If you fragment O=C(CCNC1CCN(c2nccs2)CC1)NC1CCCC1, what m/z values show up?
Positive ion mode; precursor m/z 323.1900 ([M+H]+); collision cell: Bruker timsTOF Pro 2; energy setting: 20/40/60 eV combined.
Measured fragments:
323.1906;999 (C16H27N4OS+),
113.0178;465 (C4H5N2S+),
167.0649;254 (C8H11N2S+),
196.0913;180 (C9H14N3S+),
127.0335;163 (C5H7N2S+),
139.0336;101 (C6H7N2S+),
155.0649;57 (C7H11N2S+),
128.1080;47 (C7H14NO+),
169.1345;41 (C9H17N2O+),
86.0065;31 (C3H4NS+),
70.0659;30 (C4H8N+)
Collision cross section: 178.9
